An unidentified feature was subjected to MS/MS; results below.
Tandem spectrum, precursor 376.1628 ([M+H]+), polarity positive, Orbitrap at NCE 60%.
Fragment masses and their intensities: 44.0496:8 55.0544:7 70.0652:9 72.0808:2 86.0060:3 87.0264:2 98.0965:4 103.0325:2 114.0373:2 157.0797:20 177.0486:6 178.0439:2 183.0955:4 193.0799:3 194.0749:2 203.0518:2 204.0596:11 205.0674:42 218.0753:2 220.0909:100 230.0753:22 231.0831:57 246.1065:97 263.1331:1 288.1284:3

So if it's [M+H]+, the molecule itself is 376.1628 - 1.0073 = 375.1555 Da.
Mass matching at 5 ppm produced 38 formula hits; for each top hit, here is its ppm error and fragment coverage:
C12H24F3N5O3S +0.9 ppm, 54%
C18H25N5S2 +1.0 ppm, 100%
C16H27FN3O2PS +2.6 ppm, 95%
C15H23F2N5O2S +3.9 ppm, 94%
C14H25ClF3N3O3 +5.0 ppm, 68%
Best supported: C18H25N5S2, mass error +1.0 ppm, RDBE 9.
Main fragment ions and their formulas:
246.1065 C13H16N3S+, loss of C5H10N2S
231.0831 C12H13N3S+, loss of C6H13N2S
230.0753 C12H12N3S+, loss of C6H14N2S
220.0909 C11H14N3S+, loss of C7H12N2S
205.0674 C10H11N3S+, loss of C8H15N2S
204.0596 C10H10N3S+, loss of C8H16N2S
157.0797 C7H13N2S+, loss of C11H13N3S
70.0652 C4H8N+, loss of C14H18N4S2
44.0496 C2H6N+, loss of C16H20N4S2
The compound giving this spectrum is MI-3, C18H25N5S2, SMILES CC(C)c1cc2c(N3CCN(C4=NCC(C)(C)S4)CC3)ncnc2s1.
